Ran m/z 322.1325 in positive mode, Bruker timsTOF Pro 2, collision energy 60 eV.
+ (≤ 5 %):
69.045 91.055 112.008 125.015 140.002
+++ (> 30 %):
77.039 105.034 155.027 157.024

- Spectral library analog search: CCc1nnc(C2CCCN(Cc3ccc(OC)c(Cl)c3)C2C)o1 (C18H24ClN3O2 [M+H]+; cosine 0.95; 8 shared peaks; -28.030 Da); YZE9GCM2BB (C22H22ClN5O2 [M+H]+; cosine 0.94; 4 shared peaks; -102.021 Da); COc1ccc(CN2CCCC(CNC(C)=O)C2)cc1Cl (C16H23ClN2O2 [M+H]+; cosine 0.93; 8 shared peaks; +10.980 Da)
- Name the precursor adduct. [M+H]+
- Chemical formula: C16H20ClN3O2
- Precursor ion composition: C16H21ClN3O2+
- Identify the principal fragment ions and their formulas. 155.027 C8H8ClO+, 105.034 C7H5O+, 91.055 C7H7+, 77.039 C6H5+
- Identify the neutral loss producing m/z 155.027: C8H13N3O
- Annotated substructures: methoxy; tertiary amine; benzene ring; pyrrolidine; imidazole; aryl chloride
- SMILES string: C1(c2ncc[nH]2)CC(OC)CN1Cc1ccc(OC)c(Cl)c1
- Name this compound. 2-[(4R)-1-[(3-chloro-4-methoxyphenyl)methyl]-4-methoxypyrrolidin-2-yl]-1H-imidazole
